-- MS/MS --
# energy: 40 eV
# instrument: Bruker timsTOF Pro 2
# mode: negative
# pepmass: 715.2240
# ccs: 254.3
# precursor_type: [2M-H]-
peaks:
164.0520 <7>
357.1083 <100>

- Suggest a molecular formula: C19H19FN2O2S
- Assign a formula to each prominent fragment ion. 164.0520 C9H7FNO-
- RDBE: 11
- Assigned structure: Cc1c(NC(=O)C2CC(=O)Nc3cc(F)ccc32)sc2c1CCCC2
